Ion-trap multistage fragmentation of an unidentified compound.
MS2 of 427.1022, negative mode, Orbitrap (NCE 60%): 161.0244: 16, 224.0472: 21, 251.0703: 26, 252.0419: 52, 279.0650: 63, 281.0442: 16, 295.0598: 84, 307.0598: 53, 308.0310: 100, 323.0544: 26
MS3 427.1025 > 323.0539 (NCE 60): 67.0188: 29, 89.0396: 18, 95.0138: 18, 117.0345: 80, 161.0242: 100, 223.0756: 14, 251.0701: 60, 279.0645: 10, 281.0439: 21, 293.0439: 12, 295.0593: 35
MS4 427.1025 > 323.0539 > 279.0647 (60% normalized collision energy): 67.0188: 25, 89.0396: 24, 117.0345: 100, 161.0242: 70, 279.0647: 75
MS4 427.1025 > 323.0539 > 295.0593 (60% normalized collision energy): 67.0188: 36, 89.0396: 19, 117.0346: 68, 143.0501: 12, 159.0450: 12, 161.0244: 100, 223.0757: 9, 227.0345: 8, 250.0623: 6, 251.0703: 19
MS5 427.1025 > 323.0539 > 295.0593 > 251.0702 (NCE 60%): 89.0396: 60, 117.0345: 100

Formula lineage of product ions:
C22H19O9- -(C4H8O3)-> C18H11O6- -(CO2)-> C17H11O4-
C22H19O9- -(C4H8O3)-> C18H11O6- -(CO)-> C17H11O5- -(CO2)-> C16H11O3-
adduct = [M-H]-
formula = C22H20O9
smiles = O=c1c2c(O)c3c(cc2oc2c(C(O)CC(C)(C)O)ccc(O)c12)OC1OC=CC31O
